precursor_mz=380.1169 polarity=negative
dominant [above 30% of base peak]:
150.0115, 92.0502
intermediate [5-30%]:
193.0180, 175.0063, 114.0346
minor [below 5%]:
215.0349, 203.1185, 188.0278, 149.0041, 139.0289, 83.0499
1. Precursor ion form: [M-H]-
2. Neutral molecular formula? C21H20ClN3O2
3. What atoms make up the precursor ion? C21H19ClN3O2-
4. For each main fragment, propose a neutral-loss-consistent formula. 150.0115 C8H5ClN-, 114.0346 C8H4N-, 92.0502 C6H6N-
5. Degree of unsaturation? 13
6. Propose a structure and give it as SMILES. O=C(Nc1ccccc1)C1CCCN(C(=O)c2cc3cc(Cl)ccc3[nH]2)C1
7. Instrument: Bruker timsTOF Pro 2
8. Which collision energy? 60 eV
9. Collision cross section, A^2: 190.7
